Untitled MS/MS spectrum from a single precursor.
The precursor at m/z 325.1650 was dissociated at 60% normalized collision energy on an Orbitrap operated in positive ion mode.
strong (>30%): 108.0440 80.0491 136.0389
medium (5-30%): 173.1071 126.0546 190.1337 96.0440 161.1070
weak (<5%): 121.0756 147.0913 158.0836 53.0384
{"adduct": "[M+H]+", "neutral_mass": "324.1586", "precursor_ion": "C18H21N4O2+", "fragments": "136.0389 C7H6NO2+; 108.0440 C6H6NO+; 80.0491 C5H6N+", "formula": "C18H20N4O2", "rdbe": "11", "groups": "amide, aniline nitrogen, pyridine, pyrrolidine", "smiles": "O=C(Cn1ccccc1=O)N1Cc2ncccc2N2CCCC2C1"}
